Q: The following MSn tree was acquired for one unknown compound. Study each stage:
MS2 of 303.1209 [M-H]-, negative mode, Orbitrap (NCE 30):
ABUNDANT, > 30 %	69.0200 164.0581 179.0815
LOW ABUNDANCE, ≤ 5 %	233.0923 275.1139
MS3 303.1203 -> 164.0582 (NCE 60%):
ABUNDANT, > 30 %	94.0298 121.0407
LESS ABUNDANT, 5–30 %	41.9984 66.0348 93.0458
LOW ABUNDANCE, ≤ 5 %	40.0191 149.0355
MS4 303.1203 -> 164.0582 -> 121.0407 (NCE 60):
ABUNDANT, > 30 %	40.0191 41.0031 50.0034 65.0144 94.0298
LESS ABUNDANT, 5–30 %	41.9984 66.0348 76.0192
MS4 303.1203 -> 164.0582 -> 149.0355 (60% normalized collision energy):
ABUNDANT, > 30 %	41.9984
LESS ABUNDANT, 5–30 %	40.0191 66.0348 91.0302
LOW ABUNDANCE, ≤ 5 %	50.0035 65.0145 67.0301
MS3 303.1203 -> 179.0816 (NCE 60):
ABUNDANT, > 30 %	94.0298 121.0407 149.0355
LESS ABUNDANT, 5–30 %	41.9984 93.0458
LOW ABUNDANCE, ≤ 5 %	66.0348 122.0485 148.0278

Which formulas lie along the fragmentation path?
C13H15N6O3- -(C4H4N4O)-> C9H11N2O2-
1. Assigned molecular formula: C13H16N6O3
2. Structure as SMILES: COc1ccc(NC(C)=O)cc1NC(=O)CCn1cnnn1
